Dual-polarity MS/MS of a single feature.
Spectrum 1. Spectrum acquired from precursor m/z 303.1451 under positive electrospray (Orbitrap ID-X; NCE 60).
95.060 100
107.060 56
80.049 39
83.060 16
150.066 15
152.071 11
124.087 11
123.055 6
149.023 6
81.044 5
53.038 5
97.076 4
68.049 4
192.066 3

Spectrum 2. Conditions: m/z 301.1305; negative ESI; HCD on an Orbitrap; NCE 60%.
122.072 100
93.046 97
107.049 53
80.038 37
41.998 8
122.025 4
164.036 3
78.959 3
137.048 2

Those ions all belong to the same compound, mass 302.1378 from 303.1451 as [M+H]+, 302.1378 from 301.1305 as [M-H]-.
{"formula": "C15H18N4O3", "fragments": "from the [M-H]- precursor, 122.072 C6H8N3-; 107.049 C5H5N3-; 93.046 C5H5N2-; 80.038 C4H4N2-; 41.998 CNO-", "smiles": "COc1ccc(NC(=O)N2CCc3nc[nH]c3C2)cc1OC", "name": "N-(3,4-DIMETHOXYPHENYL)-1H,4H,5H,6H,7H-IMIDAZO[4,5-C]PYRIDINE-5-CARBOXAMIDE"}
